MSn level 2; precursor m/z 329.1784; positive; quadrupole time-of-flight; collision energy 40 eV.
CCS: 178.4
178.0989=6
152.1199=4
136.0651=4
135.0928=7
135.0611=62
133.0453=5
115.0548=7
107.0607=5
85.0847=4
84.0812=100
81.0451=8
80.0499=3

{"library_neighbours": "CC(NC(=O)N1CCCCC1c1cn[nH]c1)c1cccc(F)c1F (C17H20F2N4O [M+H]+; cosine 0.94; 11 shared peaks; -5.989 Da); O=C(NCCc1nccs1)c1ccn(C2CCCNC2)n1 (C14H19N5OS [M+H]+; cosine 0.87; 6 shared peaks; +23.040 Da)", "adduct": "[M+H]+", "formula": "C18H21FN4O", "diagnostic_ions": "84.0812 = tetrahydropyridinium (piperidine type)", "smiles": "O=C(NC1CCc2c(F)cccc21)N1CCCCC1c1cn[nH]c1"}
